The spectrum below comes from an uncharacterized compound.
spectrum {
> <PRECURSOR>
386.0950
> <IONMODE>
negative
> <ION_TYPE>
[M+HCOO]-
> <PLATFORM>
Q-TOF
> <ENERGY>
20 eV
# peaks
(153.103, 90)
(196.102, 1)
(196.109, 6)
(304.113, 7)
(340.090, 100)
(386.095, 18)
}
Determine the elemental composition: C15H20ClN3O2S
Connectivity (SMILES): NC(=O)C12CCCC1CN(C(=O)NCCc1ccc(Cl)s1)C2
